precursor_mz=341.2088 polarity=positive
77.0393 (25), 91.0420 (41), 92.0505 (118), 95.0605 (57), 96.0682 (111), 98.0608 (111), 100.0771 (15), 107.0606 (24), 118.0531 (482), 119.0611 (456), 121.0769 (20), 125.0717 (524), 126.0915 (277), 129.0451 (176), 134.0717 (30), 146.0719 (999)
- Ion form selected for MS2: [M+H]+
- Monoisotopic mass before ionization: 340.2012
- Anyone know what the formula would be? C18H24N6O
- Can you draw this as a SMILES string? c1cc(C2C(CNc3nc4ccccc4[nH]3)OCCN2CC)n(C)n1
- Which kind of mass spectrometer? Bruker timsTOF Pro 2
- Energy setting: 60 eV
- Collision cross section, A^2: 181.8
